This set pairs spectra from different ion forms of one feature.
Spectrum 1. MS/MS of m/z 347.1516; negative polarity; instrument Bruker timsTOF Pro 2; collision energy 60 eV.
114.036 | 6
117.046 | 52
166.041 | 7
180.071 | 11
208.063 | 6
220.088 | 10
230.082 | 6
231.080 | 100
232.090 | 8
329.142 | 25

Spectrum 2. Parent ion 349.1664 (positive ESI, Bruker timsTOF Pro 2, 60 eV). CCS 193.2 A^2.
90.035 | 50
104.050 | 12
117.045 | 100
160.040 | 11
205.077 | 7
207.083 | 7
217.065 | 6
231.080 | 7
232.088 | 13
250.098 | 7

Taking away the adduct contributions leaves 348.1589 from 347.1516 as [M-H]-, 348.1591 from 349.1664 as [M+H]+.
{"formula": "C20H20N4O2", "fragments": "from the [M+H]+ precursor, 232.088 C15H10N3+, 160.040 C9H6NO2+, 117.045 C7H5N2+, 104.050 C7H6N+, 90.035 C6H4N+", "smiles": "Cc1nc(C(=O)Nc2cccc(C(=O)N3CCCC3)c2C)ccc1C#N"}
